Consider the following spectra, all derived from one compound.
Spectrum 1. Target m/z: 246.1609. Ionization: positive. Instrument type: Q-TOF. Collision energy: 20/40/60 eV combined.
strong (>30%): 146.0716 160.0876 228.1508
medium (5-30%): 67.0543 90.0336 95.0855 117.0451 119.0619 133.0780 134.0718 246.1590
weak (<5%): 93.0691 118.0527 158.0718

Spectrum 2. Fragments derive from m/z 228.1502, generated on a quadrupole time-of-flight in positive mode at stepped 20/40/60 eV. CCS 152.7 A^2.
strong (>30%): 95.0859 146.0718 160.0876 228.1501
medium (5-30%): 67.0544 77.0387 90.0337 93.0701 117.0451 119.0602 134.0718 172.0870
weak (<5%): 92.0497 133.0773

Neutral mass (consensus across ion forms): 245.1536 from 246.1609 as [M+H]+; 245.1535 from 228.1502 as [M+H-H2O]+
Formula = C14H19N3O
Fragments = from the [M+H]+ precursor, 228.1508 C14H18N3+, 160.0876 C9H10N3+, 146.0716 C8H8N3+, 117.0451 C7H5N2+, 95.0855 C7H11+
Smiles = Cc1ccc(N2CCCC(C)(O)CC2)nc1C#N
